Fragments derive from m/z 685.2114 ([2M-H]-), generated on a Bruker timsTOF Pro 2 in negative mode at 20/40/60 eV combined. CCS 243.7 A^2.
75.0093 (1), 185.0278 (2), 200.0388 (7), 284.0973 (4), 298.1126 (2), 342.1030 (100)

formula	C15H21NO6S
precursor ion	C30H41N2O12S2-
smiles	COCc1cccc(S(=O)(=O)N2CCC(OCC(=O)O)CC2)c1
